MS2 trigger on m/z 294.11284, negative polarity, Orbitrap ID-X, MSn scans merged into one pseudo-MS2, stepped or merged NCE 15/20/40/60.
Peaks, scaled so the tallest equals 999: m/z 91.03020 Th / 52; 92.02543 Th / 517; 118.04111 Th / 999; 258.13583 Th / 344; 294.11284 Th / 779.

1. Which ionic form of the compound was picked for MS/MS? [M+Cl]-
2. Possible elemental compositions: C13H17N5O (+0.5 ppm), C13H25NS2 (+2.3 ppm), C10H18FN5O2 (-3.9 ppm)
3. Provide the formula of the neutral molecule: C13H17N5O
4. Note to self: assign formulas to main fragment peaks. 258.13583 C13H16N5O-; 118.04111 C6H4N3-
5. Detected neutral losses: ClH (hydrogen chloride) to 258.13583
6. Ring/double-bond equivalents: 8
7. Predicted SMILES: CC1NCCCC1NC(=O)c1cnc2nccn2c1
